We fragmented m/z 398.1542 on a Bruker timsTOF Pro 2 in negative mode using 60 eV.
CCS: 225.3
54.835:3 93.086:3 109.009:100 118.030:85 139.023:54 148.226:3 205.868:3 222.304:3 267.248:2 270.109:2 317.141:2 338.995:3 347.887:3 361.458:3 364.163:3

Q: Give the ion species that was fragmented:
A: [M-H]-
Q: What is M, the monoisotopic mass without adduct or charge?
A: 399.1617
Q: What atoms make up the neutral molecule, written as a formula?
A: C21H25N3O3S
Q: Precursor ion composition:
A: C21H24N3O3S-
Q: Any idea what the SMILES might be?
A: O=C(NCCN1CCCC1)c1ccc(NC(=O)c2cc3c(s2)CCOC3)cc1
Q: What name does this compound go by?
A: N-(4-{[2-(pyrrolidin-1-yl)ethyl]carbamoyl}phenyl)-4H,6H,7H-thieno[3,2-c]pyran-2-carboxamide
